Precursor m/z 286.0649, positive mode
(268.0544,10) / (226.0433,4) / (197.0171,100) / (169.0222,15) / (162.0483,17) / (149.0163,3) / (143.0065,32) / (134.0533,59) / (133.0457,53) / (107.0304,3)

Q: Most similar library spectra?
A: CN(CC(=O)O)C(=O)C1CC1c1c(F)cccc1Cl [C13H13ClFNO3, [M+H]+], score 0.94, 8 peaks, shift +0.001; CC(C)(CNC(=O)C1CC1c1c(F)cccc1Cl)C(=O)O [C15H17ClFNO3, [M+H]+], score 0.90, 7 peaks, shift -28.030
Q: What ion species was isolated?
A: [M+H]+
Q: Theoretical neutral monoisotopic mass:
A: 285.0568
Q: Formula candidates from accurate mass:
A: C13H13ClFNO3 (+2.9 ppm), C9H11F4N3OS (+6.1 ppm), C8H13F2N3O4S (-6.5 ppm), C6H10ClF2N7O2 (+8.3 ppm); 42 CHNOPSFCl formulas within 10 ppm
Q: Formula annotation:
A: C13H13ClFNO3
Q: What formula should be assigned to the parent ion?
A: C13H14ClFNO3+
Q: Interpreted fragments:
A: 197.0171 C10H7ClFO+, 169.0222 C9H7ClF+, 143.0065 C7H5ClF+, 134.0533 C9H7F+, 133.0457 C9H6F+
Q: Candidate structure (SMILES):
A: c1ccc(F)c(C2CC2C(=O)NCCC(=O)O)c1Cl
Q: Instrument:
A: Bruker timsTOF Pro 2
Q: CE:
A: stepped 20/40/60 eV
Q: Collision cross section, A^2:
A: 161.3
